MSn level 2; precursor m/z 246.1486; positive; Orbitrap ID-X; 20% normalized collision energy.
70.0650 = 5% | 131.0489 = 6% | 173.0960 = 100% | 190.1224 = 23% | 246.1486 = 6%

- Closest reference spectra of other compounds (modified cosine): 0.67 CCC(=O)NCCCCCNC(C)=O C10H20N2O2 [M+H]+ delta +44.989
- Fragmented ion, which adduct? [M+H]+
- Top-ranked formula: C15H19NO2
- Formula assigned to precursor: C15H20NO2+
- Double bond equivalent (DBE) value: 7
- Chemotaxonomic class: Organoheterocyclic compounds > Coumarans
- What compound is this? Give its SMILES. CCC(=O)NCC1CC1c1cccc2c1CCO2
- Library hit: Tasimelteon
